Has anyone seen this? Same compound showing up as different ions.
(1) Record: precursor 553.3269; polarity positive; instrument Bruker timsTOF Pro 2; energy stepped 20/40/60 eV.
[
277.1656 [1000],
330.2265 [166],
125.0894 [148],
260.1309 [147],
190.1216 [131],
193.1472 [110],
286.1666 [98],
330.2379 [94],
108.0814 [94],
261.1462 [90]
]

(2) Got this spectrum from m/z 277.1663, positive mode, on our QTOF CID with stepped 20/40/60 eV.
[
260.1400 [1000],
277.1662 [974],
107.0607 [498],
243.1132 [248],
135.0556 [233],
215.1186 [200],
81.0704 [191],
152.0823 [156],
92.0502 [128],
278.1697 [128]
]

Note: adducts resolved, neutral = 276.1598 from 553.3269 as [2M+H]+, 276.1590 from 277.1663 as [M+H]+.
{"formula": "C14H20N4O2", "fragments": "from the [2M+H]+ precursor, 277.1656 C14H21N4O2+; 108.0814 C7H10N+", "smiles": "NC(=O)c1ccc(CNC(=O)CC2CCC(N)C2)cn1"}
